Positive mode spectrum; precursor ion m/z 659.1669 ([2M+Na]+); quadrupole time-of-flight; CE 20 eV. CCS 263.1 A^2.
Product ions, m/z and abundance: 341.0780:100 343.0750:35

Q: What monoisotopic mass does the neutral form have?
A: 318.0884
Q: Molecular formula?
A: C15H15ClN4O2
